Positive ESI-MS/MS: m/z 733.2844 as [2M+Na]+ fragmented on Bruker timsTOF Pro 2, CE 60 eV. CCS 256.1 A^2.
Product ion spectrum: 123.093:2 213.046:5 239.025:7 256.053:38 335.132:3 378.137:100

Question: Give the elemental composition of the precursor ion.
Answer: C36H42N10NaO2S2+
Question: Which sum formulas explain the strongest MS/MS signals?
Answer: 378.137 C18H21N5NaOS+; 256.053 C11H11N3NaOS+; 239.025 C11H8N2NaOS+
Question: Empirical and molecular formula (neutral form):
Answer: C18H21N5OS
Question: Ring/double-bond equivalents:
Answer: 11
Question: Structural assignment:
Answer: Cc1c(C(C)NC(=O)NCc2nc(-c3ccccc3)cs2)cnn1C
